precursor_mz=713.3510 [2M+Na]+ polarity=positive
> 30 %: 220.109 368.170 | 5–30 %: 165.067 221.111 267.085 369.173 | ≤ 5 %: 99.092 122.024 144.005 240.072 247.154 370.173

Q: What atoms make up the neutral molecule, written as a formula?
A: C17H23N5O3
Q: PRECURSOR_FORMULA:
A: C34H46N10NaO6+
Q: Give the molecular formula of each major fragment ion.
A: 368.170 C17H23N5NaO3+; 220.109 C11H14N3O2+; 144.005 C6H3NNaO2+
Q: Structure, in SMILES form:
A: CC(C)(C)c1nc(CN2CCN(C(=O)c3cccnc3O)CC2)no1
Q: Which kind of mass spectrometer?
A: Bruker timsTOF Pro 2
Q: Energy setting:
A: 20/40/60 eV combined
Q: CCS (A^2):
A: 262.9
